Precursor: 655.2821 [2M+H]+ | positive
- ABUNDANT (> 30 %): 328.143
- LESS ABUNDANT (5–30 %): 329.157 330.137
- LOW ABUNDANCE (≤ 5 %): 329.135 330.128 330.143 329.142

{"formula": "C13H21N5O3S", "instrument": "Bruker timsTOF Pro 2", "collision_energy": "20 eV", "ccs": "240.4"}
